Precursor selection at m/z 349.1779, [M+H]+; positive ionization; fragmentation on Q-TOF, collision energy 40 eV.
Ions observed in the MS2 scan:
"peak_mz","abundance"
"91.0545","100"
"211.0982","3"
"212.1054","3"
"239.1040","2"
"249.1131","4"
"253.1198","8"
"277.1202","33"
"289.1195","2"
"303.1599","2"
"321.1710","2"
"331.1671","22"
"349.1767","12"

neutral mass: 348.1699
neutral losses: H2O (water) to 331.1671
diagnostic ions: 91.0545 = benzyl/tropylium
formula: C19H20N6O
rdbe: 13
smiles: OC1C2CC3CN(c4ncnc5c4nnn5Cc4ccccc4)C1C3C2
name: 4-{3-benzyl-3H-[1,2,3]triazolo[4,5-d]pyrimidin-7-yl}-4-azatricyclo[4.2.1.0,3,7]nonan-2-ol
